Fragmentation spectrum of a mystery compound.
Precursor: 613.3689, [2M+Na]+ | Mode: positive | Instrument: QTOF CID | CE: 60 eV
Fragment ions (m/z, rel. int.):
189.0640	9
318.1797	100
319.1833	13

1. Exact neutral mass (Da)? 295.1896
2. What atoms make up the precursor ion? C30H50N6NaO6+
3. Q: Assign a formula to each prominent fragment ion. 318.1797 C15H25N3NaO3+; 189.0640 C8H10N2NaO2+
4. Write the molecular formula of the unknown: C15H25N3O3
5. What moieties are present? urea; morpholine
6. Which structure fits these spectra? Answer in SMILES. CCC1(C)CN(C(=O)Nc2cc(C(C)(C)C)on2)CCO1
